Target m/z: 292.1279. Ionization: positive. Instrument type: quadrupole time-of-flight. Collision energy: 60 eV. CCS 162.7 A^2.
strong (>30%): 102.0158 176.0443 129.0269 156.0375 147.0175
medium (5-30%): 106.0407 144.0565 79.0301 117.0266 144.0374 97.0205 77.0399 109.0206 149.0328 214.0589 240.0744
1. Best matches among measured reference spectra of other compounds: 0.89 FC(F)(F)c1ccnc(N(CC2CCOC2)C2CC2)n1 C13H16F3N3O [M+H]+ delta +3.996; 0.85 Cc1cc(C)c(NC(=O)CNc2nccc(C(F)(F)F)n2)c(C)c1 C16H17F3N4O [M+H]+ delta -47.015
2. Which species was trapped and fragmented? [M+H]+
3. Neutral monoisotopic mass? 291.1195
4. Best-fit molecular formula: C12H16F3N3O2
5. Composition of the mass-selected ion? C12H17F3N3O2+
6. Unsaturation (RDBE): 5
7. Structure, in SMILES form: OCC(CO)C1CCN(c2nccc(C(F)(F)F)n2)C1
